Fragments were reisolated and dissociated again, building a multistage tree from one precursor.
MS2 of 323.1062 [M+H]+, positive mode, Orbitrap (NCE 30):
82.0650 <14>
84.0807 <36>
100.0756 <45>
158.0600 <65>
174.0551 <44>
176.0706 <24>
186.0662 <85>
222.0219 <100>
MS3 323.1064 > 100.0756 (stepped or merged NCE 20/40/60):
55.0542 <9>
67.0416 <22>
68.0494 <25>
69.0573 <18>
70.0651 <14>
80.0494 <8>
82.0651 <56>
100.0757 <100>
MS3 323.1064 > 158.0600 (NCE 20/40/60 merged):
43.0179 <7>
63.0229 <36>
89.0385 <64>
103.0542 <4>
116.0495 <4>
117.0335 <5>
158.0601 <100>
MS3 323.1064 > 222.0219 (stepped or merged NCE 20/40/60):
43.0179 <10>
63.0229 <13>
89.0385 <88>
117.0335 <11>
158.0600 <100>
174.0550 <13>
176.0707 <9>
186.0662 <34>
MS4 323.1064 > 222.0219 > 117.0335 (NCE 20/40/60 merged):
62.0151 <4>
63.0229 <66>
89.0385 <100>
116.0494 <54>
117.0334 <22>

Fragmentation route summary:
C15H19N2O4S+ -(C10H9NO3S)-> C5H10NO+
C15H19N2O4S+ -(C5H11NO3S)-> C10H8NO+
C15H19N2O4S+ -(C5H11NO)-> C10H8NO3S+
Which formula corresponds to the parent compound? C15H18N2O4S
Inferred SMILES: Cc1nc(-c2ccc(S(=O)(=O)N3CCC(CO)C3)cc2)co1
